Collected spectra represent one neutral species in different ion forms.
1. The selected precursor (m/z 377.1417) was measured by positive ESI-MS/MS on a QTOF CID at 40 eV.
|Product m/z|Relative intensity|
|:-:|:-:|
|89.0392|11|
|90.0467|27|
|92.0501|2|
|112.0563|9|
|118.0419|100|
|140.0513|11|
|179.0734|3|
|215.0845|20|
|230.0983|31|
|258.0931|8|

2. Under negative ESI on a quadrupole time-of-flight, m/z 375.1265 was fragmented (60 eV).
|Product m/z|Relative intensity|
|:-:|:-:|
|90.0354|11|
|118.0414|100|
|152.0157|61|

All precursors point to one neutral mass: 376.1344 from 377.1417 as [M+H]+, 376.1338 from 375.1265 as [M-H]-.
- Formula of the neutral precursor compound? C21H17FN4O2
- Fragment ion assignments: from the [M+H]+ precursor, 258.0931 C15H13FNO2+, 230.0983 C14H13FNO+, 140.0513 C7H7FNO+, 112.0563 C6H7FN+
- Output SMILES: COc1cc(F)ccc1NC(=O)c1ccc(Cn2nnc3ccccc32)cc1
